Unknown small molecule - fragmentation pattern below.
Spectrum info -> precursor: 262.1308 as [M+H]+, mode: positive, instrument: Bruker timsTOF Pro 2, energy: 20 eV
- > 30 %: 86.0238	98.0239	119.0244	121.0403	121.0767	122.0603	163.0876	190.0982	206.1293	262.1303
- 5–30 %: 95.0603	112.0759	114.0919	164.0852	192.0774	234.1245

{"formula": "C12H15N5O2", "smiles": "CCC1CN(C(=O)c2ccc3nnnn3c2)CCO1"}
